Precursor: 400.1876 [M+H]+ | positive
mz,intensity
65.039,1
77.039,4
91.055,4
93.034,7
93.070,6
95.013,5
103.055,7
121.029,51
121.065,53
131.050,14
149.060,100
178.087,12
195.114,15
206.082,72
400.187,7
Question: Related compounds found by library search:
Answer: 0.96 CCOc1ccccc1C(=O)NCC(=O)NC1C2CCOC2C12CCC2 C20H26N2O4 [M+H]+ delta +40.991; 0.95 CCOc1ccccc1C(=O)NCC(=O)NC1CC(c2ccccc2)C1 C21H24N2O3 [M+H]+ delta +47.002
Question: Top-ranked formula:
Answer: C21H25N3O5
Question: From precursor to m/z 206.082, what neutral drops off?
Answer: C10H14N2O2
Question: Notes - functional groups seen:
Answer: amide, benzene ring, piperidine, furan
Question: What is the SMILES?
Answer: CCOc1ccccc1C(=O)NCC(=O)NC1CCN(C(=O)c2ccco2)CC1
Question: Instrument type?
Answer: Bruker timsTOF Pro 2
Question: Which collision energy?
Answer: stepped 20/40/60 eV
Question: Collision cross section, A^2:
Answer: 192.6
